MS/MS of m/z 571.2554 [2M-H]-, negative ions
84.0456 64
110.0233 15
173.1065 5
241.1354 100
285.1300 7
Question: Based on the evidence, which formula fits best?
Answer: C16H18N2O3
Question: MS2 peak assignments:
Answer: 241.1354 C15H17N2O-, 110.0233 C5H4NO2-, 84.0456 C4H6NO-
Question: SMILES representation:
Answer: Cc1cccc2[nH]cc(CCNC(=O)C3CC3C(=O)O)c12
Question: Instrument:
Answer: Bruker timsTOF Pro 2
Question: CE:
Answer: 60 eV
Question: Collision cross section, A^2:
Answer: 227.5
